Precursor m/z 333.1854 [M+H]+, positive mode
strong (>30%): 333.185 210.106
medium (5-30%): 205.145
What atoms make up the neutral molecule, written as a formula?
C16H24N6S
Calculate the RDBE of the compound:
8
Which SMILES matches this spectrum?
Cc1cnc(N(C)C2CCCN(c3nc(C(C)C)ns3)C2)nc1
Instrument:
Orbitrap ID-X
Which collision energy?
NCE 20%
